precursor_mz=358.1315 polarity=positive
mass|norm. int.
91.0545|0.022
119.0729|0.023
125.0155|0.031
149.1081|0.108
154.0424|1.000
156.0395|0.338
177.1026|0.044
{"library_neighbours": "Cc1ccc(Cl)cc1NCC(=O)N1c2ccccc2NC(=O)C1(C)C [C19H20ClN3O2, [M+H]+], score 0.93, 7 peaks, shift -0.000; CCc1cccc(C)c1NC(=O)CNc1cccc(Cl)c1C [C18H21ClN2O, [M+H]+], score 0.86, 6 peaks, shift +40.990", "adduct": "[M+H]+", "candidate_formulas": "C11H21ClF5N3O2 (-0.1 ppm), C19H20ClN3O2 (-0.5 ppm), C11H24ClN5O4S (+1.3 ppm), C15H16ClN9 (+7.0 ppm); 72 CHNOPSFCl formulas within 10 ppm", "formula": "C19H20ClN3O2", "smiles": "Cc1cc(Cl)ccc1NCC(=O)N1c2ccccc2NC(=O)C1(C)C", "instrument": "Bruker timsTOF Pro 2", "collision_energy": "40 eV", "ccs": "187.2"}
